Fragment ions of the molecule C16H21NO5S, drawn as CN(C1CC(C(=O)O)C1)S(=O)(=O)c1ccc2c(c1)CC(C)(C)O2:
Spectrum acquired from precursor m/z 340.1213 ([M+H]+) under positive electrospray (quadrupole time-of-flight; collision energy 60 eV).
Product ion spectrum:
77.039	20
79.055	10
91.055	100
103.055	17
104.063	16
107.050	18
115.055	13
117.070	27
119.086	21
131.050	10
132.057	19
147.081	17
CCS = 178.4
